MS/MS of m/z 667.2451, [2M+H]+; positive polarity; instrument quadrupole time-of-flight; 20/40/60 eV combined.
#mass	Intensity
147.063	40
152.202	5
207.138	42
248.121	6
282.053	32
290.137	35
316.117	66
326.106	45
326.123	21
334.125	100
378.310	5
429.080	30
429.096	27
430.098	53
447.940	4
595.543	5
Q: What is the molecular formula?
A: C15H18F3NO4
Q: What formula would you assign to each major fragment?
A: 147.063 C7H9F2O+
Q: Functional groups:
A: carboxylic acid, amide, furan, trifluoromethyl
Q: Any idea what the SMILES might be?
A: Cc1cc(CNC(=O)C2CCCC(C(F)(F)F)C2)oc1C(=O)O
